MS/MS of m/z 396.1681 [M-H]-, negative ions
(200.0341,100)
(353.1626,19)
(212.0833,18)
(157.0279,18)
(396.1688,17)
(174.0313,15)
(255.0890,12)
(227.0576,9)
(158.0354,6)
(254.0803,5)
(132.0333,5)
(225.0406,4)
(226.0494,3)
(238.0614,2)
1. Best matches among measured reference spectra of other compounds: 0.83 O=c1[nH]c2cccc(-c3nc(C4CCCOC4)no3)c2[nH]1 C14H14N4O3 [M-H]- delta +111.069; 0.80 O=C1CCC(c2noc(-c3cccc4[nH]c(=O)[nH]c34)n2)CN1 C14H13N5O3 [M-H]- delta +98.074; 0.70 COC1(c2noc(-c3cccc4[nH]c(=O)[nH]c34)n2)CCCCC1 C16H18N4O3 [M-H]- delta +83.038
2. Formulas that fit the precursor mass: C17H32FNO4S2 (-0.8 ppm), C20H23N5O4 (+0.9 ppm), C15H26F3N5O2S (-1.4 ppm), C12H28Cl2F3N7 (+4.6 ppm); 86 CHNOPSFCl formulas within 10 ppm
3. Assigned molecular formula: C20H23N5O4
4. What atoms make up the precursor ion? C20H22N5O4-
5. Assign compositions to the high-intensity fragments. 353.1626 C19H21N4O3-; 255.0890 C13H11N4O2-; 227.0576 C11H7N4O2-; 225.0406 C11H5N4O2-; 158.0354 C8H4N3O-
6. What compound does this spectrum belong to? 4-(3-{1-[(oxan-4-yl)methyl]-6-oxopiperidin-3-yl}-1,2,4-oxadiazol-5-yl)-2,3-dihydro-1H-1,3-benzodiazol-2-one
7. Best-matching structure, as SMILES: O=C1CCC(c2noc(-c3cccc4[nH]c(=O)[nH]c34)n2)CN1CC1CCOCC1
8. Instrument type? Bruker timsTOF Pro 2
9. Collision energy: 40 eV
10. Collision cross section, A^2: 196.7
